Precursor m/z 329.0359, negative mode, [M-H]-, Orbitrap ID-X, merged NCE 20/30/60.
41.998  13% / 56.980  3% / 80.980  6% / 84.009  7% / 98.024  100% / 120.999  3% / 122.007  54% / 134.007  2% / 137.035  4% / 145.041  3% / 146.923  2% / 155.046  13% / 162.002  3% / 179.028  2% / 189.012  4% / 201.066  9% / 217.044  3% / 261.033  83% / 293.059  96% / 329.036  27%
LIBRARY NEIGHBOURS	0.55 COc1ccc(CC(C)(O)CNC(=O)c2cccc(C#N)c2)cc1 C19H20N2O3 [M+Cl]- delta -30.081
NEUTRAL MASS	330.0441
FORMULA	C13H15ClN2O4S
FRAGMENTS	293.059 C13H13N2O4S-; 261.033 C12H9N2O3S-; 155.046 C6H7N2O3-; 122.007 C6H4NS-; 98.024 C4H4NO2-
NEUTRAL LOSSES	ClH (hydrogen chloride) to 293.059
SMILES	O=C(CN1C(=O)CCC1=O)NCC(OC)c1ccc(Cl)s1
